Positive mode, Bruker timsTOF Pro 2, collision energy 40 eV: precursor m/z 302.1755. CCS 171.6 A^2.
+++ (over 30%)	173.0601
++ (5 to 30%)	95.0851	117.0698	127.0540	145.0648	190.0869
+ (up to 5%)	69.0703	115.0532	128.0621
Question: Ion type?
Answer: [M+H]+
Question: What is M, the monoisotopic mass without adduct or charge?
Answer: 301.1678
Question: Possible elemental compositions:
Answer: C18H23NO3 (+1.4 ppm), C13H24ClN5O (+4.3 ppm), C12H25F2NO5 (-6.2 ppm), C16H22F3NO (+9.5 ppm); 17 CHNOPSFCl formulas within 10 ppm
Question: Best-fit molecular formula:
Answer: C18H23NO3
Question: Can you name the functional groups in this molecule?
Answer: amide; benzene ring; furan
Question: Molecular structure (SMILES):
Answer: CCc1c(C(=O)NC2CCOC(C)(C)C2)oc2ccccc12
